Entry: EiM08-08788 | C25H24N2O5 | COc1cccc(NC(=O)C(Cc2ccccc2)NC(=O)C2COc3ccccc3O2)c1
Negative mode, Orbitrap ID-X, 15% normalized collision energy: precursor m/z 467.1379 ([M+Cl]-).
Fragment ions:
192.0649:67[C10H10NO3-] 269.1271:68 399.1320:890[C24H19N2O4-] 431.1583:999[C25H23N2O5-]
